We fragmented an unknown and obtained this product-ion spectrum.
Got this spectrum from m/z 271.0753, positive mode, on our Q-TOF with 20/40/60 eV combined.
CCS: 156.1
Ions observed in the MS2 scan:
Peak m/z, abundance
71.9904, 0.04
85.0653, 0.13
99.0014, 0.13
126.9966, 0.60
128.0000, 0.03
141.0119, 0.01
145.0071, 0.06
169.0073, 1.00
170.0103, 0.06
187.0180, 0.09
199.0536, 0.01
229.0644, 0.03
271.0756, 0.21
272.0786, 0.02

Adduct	[M+H]+
Precursor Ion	C11H15N2O4S+
Formula	C11H14N2O4S
Rdbe	6
Smiles	O1CC(C)(COC(=O)c2csc(NC(C)=O)n2)C1
